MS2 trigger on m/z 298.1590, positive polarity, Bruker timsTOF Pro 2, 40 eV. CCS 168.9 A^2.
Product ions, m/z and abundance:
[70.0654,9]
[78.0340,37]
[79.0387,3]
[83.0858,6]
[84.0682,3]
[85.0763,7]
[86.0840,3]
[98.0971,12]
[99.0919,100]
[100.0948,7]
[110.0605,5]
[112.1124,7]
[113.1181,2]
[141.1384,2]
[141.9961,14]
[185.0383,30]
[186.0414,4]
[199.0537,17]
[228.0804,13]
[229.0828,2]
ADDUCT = [M+H]+
CANDIDATE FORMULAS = C14H23N3O2S (+2.1 ppm), C9H18F3N7O (-2.6 ppm), C12H25FNO4P (+4.0 ppm), C13H28ClNO2S (-4.1 ppm), C9H24ClN7S (+5.0 ppm); 20 CHNOPSFCl formulas within 10 ppm
FORMULA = C14H23N3O2S
SMILES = CN1CCN(S(=O)(=O)c2cccnc2)CC1C(C)(C)C
